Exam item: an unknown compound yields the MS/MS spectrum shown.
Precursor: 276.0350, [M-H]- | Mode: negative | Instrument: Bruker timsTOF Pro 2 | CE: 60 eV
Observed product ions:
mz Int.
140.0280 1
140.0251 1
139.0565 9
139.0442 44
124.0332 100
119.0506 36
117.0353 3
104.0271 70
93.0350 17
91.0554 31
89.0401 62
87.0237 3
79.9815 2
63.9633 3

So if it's [M-H]-, the molecule itself is 276.0350 + 1.0073 = 277.0423 Da.
Considering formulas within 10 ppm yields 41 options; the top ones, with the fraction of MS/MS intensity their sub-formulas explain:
C10H12FNO5S +0.9 ppm, 100%
C13H11NO4S +5.0 ppm, 100%
C8H9F2N5O2S -8.0 ppm, 100%
While C10H12FNO5S and C13H11NO4S explain an equal share of the peaks, the assignment goes to C10H12FNO5S (+0.9 ppm, RDBE 5).
Top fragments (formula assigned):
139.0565 C8H8FO-, loss of C2H3NO4S
124.0332 C7H5FO-, loss of C3H6NO4S
119.0506 C8H7O-, loss of C2H4FNO4S
104.0271 C7H4O-, loss of C3H7FNO4S
91.0554 C7H7-, loss of C3H4FNO5S
89.0401 C7H5-, loss of C3H6FNO5S
87.0237 C7H3-, loss of C3H8FNO5S
Substructure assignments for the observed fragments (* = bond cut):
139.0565 *c1ccc(OC)c(F)c1C
119.0506 *c1ccc(OC)c(*)c1C
The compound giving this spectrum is 2-(3-fluoro-4-methoxy-2-methylbenzenesulfonamido)acetic acid, C10H12FNO5S, SMILES COc1ccc(S(=O)(=O)NCC(=O)O)c(C)c1F.
